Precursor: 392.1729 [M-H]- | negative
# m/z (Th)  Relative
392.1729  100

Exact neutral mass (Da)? 393.1801. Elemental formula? C21H23N5O3. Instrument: Orbitrap ID-X. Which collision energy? 20% (normalized).
